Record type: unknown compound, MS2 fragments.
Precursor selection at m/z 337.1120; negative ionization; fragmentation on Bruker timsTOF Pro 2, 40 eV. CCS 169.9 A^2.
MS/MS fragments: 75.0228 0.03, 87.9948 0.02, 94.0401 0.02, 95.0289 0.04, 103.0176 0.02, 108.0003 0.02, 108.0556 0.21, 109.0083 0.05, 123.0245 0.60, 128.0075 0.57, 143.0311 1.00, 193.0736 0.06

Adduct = [M-H]-
Fragments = 193.0736 C8H9N4O2-, 143.0311 C7H5F2O-, 108.0556 C5H6N3-, 95.0289 C6H4F-
Formula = C15H16F2N4O3
Rdbe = 9
Groups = amide; methoxy; benzene ring; aryl fluoride
Smiles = COc1ccc(F)c(C(=O)NCC2CCC(c3ncn[nH]3)O2)c1F
Name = 2,6-difluoro-3-methoxy-N-{[(2R,5S)-5-(1H-1,2,4-triazol-5-yl)oxolan-2-yl]methyl}benzamide
